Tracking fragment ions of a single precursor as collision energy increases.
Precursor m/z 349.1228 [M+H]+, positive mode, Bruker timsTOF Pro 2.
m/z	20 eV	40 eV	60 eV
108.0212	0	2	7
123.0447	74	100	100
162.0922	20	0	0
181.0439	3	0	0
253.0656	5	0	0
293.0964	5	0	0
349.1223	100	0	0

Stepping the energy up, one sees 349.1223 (C17H21N2O4S+) lose its lead to 123.0447 (C7H7O2+).
Provide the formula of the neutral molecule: C17H20N2O4S
Propose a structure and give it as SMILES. CCOC(=O)c1sc(N(C(=O)c2ccc(CC)o2)C2CC2)nc1C
